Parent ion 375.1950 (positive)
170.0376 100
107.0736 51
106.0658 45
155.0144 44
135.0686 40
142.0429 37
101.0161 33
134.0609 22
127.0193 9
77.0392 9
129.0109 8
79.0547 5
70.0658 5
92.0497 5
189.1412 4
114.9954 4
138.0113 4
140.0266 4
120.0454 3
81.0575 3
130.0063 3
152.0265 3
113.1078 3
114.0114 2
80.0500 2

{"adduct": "[M+H]+", "formula": "C20H27ClN4O", "groups": "methoxy, secondary amine, tertiary amine, pyridine, piperidine, aryl chloride", "smiles": "COc1ncc(C(C)NC2CCN(CCc3ccncc3)CC2)cc1Cl", "name": "N-[1-(5-chloro-6-methoxypyridin-3-yl)ethyl]-1-[2-(pyridin-4-yl)ethyl]piperidin-4-amine", "instrument": "Bruker timsTOF Pro 2", "collision_energy": "60 eV", "ccs": "186.1"}
